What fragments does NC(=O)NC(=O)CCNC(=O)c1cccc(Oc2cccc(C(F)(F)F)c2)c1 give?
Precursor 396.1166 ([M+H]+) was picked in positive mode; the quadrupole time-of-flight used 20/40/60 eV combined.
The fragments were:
5-30%: 159.061; 168.057; 189.052; 209.058 [C12H8F3+]; 217.046 [C13H7F2O+]; 237.052 [C13H8F3O+]; 379.089 [C18H14F3N2O4+] | 30-100%: 265.048 [C14H8F3O2+]; 336.085 [C17H13F3NO3+]
